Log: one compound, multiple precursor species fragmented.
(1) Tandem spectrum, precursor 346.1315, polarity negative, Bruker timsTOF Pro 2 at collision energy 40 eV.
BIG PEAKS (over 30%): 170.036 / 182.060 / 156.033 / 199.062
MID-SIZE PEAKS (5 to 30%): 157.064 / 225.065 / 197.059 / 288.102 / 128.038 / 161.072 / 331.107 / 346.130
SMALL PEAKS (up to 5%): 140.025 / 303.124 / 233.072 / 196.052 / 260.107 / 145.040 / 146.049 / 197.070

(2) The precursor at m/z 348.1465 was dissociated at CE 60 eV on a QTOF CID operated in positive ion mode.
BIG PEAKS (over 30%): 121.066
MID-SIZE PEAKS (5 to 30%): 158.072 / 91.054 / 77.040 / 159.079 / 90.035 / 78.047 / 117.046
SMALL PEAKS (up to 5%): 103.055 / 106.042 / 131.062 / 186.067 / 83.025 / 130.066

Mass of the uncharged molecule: 347.1388 from 346.1315 as [M-H]-, 347.1392 from 348.1465 as [M+H]+.
Neutral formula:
C19H17N5O2
Fragmentation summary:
from the [M+H]+ precursor, 158.072 C9H8N3+; 121.066 C8H9O+; 91.054 C7H7+; 78.047 C6H6+; 77.040 C6H5+
Propose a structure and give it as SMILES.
COc1ccc(Cc2noc(-c3ccc(-c4nnc(C)[nH]4)cc3)n2)cc1
